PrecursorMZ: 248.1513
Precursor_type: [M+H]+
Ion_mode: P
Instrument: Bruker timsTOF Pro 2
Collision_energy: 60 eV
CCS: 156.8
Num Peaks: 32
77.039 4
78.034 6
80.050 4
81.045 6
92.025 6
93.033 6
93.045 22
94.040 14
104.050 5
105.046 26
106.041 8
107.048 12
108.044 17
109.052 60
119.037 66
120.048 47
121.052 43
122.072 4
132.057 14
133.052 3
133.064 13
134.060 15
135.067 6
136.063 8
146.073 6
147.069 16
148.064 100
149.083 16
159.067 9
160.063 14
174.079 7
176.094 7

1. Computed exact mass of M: 247.1433
2. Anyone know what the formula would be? C12H17N5O
3. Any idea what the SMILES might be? CCC1CN(c2ncnc3[nH]ncc23)CC(C)O1
